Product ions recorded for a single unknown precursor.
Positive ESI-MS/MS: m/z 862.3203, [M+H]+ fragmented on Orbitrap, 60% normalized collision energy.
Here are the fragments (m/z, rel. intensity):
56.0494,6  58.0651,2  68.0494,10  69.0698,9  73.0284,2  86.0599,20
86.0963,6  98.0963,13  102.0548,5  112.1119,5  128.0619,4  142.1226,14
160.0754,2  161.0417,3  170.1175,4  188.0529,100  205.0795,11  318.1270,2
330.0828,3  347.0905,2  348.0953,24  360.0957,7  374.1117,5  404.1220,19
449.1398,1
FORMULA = C43H46F3N7O7S
SMILES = Cc1ncsc1-c1ccc(CNC(=O)C2CC(O)CN2C(=O)C(NC(=O)COCCOc2ccc(-c3cc(Nc4ccc(OC(F)(F)F)cc4)ncn3)cc2)C(C)(C)C)cc1
